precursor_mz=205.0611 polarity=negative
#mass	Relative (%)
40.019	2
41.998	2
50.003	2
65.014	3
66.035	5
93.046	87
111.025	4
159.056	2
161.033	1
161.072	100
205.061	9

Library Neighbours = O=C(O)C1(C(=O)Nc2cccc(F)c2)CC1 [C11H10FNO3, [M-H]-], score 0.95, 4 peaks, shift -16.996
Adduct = [M-H]-
Neutral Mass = 206.0691
Formula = C10H10N2O3
Fragments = 161.072 C9H9N2O-; 93.046 C5H5N2-; 66.035 C4H4N-
Smiles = O=C(O)C1CC1C(=O)Nc1ccncc1
Instrument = Orbitrap ID-X, MSn scans merged into one pseudo-MS2
Collision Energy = stepped or merged NCE 20/30/40/60
